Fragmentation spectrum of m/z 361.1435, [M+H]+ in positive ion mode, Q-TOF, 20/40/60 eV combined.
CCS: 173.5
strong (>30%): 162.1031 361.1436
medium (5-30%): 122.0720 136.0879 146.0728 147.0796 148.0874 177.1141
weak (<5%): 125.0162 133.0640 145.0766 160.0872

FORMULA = C18H21ClN4O2
SMILES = Cc1cc(OCC(=O)N2CCCC(c3ccnc(N)n3)C2)ccc1Cl
